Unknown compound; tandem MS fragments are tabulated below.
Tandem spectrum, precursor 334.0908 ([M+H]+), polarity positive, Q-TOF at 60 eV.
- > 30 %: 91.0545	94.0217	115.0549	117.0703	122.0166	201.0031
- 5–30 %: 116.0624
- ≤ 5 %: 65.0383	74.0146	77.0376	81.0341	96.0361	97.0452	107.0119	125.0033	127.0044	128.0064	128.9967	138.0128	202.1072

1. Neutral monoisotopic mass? 333.0835
2. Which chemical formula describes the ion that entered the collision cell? C17H17FNO3S+
3. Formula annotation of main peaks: 122.0166 C7H3FO+, 117.0703 C9H9+, 91.0545 C7H7+
4. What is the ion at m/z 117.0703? C9H9+
5. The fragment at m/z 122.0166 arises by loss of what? C10H14NO2S
6. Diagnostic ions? 91.0545 = benzyl/tropylium
7. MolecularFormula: C17H16FNO3S
8. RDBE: 10
9. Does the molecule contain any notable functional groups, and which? amide; sulfone; benzene ring; aryl fluoride
10. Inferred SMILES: CS(=O)(=O)c1ccc(F)c(C(=O)NCC2Cc3ccccc32)c1
